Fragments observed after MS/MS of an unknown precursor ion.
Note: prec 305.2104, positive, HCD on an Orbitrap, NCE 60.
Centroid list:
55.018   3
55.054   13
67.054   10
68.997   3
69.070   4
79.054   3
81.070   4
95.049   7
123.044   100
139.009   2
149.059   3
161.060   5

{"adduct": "[M+H-H2O]+", "neutral_mass": "322.2144", "precursor_ion": "C19H29O3+", "formula": "C19H30O4", "class": "Fatty alcohols", "groups": "ketone, phenol, alcohol, benzene ring, long alkyl chain", "smiles": "CC(O)CCCCCCCCCC(=O)Cc1cc(O)cc(O)c1"}
